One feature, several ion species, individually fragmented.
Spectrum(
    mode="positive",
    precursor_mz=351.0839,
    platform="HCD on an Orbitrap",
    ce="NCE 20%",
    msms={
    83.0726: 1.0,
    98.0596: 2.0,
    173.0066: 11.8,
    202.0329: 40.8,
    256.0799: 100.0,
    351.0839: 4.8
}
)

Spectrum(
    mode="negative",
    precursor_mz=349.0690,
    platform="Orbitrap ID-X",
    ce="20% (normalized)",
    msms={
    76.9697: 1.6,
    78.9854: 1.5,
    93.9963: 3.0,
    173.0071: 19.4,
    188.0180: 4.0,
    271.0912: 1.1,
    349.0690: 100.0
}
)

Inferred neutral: 350.0766 from 351.0839 as [M+H]+; 350.0763 from 349.0690 as [M-H]-
1. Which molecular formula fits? C13H19FN2O4S2
2. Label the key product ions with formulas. from the [M-H]- precursor, 93.9963 CH4NO2S-
3. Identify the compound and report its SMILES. Cc1ccc(S(=O)(=O)N2CCCC(NS(C)(=O)=O)C2)cc1F
